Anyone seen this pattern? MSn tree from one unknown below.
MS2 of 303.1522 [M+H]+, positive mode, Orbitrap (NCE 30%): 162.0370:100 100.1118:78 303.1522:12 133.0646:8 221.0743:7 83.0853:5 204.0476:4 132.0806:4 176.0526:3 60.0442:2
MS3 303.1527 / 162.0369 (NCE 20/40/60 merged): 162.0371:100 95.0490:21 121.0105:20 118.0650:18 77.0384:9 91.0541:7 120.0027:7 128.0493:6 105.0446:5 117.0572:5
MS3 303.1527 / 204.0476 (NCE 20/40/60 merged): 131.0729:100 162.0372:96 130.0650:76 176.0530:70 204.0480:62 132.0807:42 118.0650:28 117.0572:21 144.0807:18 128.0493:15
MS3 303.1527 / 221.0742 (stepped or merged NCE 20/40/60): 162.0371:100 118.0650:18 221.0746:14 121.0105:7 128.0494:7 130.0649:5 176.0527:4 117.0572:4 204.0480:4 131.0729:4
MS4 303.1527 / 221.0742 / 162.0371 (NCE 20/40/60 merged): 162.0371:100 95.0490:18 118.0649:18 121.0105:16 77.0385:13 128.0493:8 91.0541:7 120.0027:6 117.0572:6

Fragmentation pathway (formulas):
C17H23N2OS+, minus C8H15NO gives C9H8NS+
C17H23N2OS+, minus C6H13N gives C11H10NOS+
C17H23N2OS+, minus C6H10 gives C11H13N2OS+, minus C2H5NO gives C9H8NS+
What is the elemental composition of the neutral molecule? C17H22N2OS
Tentative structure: Cn1cc(SCC(=O)NC2CCCCC2)c2ccccc21
